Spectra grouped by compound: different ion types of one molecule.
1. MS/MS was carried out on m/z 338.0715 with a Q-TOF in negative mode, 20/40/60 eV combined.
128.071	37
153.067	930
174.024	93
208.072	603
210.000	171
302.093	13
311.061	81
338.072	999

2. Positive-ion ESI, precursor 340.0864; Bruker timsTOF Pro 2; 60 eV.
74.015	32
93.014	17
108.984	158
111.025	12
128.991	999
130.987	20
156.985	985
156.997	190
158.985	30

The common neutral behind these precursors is 339.0788 from 338.0715 as [M-H]-, 339.0791 from 340.0864 as [M+H]+.
So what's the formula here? C15H15ClFN3O3. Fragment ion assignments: from the [M-H]- precursor, 311.061 C14H13ClFN2O3-; 208.072 C9H10N3O3-; 153.067 C7H9N2O2-. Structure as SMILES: Clc1cc(F)ccc1C(=O)NCc1nnc(C2CCCOC2)o1. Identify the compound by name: 2-chloro-4-fluoro-N-{[5-(oxan-3-yl)-1,3,4-oxadiazol-2-yl]methyl}benzamide.
